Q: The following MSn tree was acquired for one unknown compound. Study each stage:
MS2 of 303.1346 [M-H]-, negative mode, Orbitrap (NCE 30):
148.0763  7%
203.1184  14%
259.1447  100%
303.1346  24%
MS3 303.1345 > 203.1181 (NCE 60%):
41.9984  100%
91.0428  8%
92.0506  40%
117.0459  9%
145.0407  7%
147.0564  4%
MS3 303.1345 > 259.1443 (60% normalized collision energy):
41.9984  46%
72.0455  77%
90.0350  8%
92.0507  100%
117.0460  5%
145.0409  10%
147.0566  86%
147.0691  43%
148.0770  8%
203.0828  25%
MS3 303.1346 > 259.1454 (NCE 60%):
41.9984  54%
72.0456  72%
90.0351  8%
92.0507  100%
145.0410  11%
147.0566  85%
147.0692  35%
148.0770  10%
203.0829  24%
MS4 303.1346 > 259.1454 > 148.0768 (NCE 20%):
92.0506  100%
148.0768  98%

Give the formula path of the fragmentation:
C16H19N2O4- -(C4H4O3)-> C12H15N2O-
C16H19N2O4- -(CO2)-> C15H19N2O2- -(C6H9NO)-> C9H10NO-
Q: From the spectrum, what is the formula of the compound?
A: C16H20N2O4
Q: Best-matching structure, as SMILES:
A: CCC(=O)Nc1cccc(C(=O)N2CCCC(C(=O)O)C2)c1
